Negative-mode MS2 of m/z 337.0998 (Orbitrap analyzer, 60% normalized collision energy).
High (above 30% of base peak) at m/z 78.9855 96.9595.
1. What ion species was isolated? [M+Cl]-
2. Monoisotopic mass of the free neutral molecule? 302.1300
3. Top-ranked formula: C13H22N2O4S
4. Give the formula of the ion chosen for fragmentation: C13H22ClN2O4S-
5. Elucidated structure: CC(=O)N1CCCCC1C(=O)NCC1(S(C)(=O)=O)CC1
